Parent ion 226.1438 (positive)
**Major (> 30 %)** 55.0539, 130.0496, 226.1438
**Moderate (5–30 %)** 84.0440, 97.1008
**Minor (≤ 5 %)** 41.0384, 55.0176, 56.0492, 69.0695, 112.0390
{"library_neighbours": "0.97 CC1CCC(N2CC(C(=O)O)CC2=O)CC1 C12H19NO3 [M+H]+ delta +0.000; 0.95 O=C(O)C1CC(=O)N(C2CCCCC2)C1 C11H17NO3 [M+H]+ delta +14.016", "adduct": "[M+H]+", "neutral_mass": "225.1365", "formula": "C12H19NO3", "fragments": "130.0496 C5H8NO3+; 84.0440 C4H6NO+; 55.0539 C4H7+", "smiles": "C1CCCCCC1N1CC(C(=O)O)CC1=O", "name": "1-cycloheptyl-5-oxopyrrolidine-3-carboxylic acid", "instrument": "Orbitrap ID-X", "collision_energy": "NCE 20/30/60 merged"}
